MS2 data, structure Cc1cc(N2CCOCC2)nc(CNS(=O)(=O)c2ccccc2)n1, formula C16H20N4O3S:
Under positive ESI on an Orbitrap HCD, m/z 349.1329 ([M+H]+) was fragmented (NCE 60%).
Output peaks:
86.0598 139
95.0489 128
150.0896 370
161.0944 333
163.0975 130
180.1128 290
207.1237 999
208.1315 450
